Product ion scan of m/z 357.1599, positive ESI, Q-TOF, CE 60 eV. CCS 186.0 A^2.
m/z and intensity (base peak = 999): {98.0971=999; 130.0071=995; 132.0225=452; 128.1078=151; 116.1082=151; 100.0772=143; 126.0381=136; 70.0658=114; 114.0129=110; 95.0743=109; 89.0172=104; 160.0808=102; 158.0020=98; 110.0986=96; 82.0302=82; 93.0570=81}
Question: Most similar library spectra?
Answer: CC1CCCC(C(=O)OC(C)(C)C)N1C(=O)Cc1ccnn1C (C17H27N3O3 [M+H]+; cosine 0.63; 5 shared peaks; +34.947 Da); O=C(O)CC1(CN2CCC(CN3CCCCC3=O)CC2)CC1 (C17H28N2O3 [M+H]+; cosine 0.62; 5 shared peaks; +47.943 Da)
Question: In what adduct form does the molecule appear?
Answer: [M+H]+
Question: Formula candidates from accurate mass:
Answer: C12H25FN4O5S (-1.0 ppm), C15H24N4O4S (+2.2 ppm), C13H29N2O5PS (-2.4 ppm), C10H22ClF5N6 (+3.3 ppm), C19H26ClFO3 (-7.9 ppm); 69 CHNOPSFCl formulas within 10 ppm
Question: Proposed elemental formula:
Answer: C15H24N4O4S
Question: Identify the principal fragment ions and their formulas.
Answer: 132.0225 C3H6N3OS+, 130.0071 C3H4N3OS+, 128.1078 C7H14NO+, 116.1082 C6H14NO+, 98.0971 C6H12N+
Question: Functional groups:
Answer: amide, thioether, morpholine
Question: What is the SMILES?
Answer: CC1CN(C(=O)CSc2n[nH]c(=O)n2CC2CCCO2)CC(C)O1
